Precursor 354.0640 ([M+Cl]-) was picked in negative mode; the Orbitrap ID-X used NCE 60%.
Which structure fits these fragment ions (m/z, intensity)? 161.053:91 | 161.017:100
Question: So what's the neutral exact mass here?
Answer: 319.0944
Question: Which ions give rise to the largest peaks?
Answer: 161.053 C6H7F2N2O-; 161.017 C5H3F2N2O2-
Question: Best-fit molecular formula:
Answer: C13H13F4N3O2
Question: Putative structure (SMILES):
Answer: O=C(CN1CCN(c2ccc(F)cc2)C1=O)NCC(F)(F)F
